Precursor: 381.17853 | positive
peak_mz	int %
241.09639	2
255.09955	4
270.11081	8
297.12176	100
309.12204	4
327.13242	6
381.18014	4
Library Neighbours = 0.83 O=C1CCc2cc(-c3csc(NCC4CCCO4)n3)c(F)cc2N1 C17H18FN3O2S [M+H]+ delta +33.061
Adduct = [M+H]+
Candidate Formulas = C11H25F4N6O2P (-0.1 ppm), C12H25ClF4N6O (-0.5 ppm), C18H20N8O2 (+0.9 ppm); 41 CHNOPSFCl formulas within 5 ppm
Formula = C18H20N8O2
Fragments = 309.12204 C14H13N8O+, 297.12176 C13H13N8O+
Groups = pyridine; imidazole; pyrimidine
Smiles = Cc1cc2ncnn2cc1Nc1ncc2c(n1)n(C1CCOCC1)c(=O)n2C
Instrument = Orbitrap ID-X
Collision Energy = NCE 45%
